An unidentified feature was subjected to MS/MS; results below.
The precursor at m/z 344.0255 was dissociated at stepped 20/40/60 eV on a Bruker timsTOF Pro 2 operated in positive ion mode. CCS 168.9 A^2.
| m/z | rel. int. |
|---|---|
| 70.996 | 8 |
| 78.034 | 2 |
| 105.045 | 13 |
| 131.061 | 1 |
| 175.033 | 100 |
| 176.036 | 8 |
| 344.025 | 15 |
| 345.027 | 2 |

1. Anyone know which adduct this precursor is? [M+H]+
2. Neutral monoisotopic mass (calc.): 343.0173
3. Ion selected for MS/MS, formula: C12H9F3N5S2+
4. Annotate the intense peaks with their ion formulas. 175.033 C9H7N2S+
5. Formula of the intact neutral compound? C12H8F3N5S2
6. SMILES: FC(F)(F)c1nnc(NCc2csc(-c3ccccn3)n2)s1
